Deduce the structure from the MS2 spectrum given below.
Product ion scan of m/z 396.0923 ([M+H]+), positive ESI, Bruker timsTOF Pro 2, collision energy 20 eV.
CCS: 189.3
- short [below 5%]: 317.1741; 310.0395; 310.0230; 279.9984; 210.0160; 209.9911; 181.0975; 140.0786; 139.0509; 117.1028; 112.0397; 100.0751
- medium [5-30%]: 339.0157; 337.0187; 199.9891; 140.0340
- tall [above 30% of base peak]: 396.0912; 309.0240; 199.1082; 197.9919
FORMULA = C17H22BrN3O3
SMILES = CCCNC(=O)CNC(=O)C1CC(=O)N(c2ccc(Br)c(C)c2)C1
NAME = 2-{[1-(4-bromo-3-methylphenyl)-5-oxopyrrolidin-3-yl]formamido}-N-propylacetamide
